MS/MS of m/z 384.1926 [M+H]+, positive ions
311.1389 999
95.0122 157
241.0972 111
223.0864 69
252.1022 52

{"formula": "C21H25N3O4", "groups": "amide, benzene ring, furan", "smiles": "CCCC(=O)Nc1ccc2c(c1)CN(C(=O)c1ccco1)C(C(=O)N(C)C)C2", "name": "7-BUTANAMIDO-2-(FURAN-2-CARBONYL)-N,N-DIMETHYL-1,2,3,4-TETRAHYDROISOQUINOLINE-3-CARBOXAMIDE", "instrument": "Orbitrap ID-X", "collision_energy": "NCE 30"}
